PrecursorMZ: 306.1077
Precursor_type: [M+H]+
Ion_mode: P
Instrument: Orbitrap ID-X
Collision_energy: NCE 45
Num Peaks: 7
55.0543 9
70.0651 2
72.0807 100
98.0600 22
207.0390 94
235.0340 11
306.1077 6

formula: C15H16FN3OS
fragments: 235.0340 C11H8FN2OS+, 207.0390 C10H8FN2S+, 98.0600 C5H8NO+, 72.0807 C4H10N+, 55.0543 C4H7+
neutral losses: C4H9N (pyrrolidine) to 235.0340
groups: amide, aniline nitrogen, benzene ring, pyrrolidine, thiazole, aryl fluoride
smiles: n1c(CC(=O)N2CCCC2)csc1Nc1ccc(F)cc1
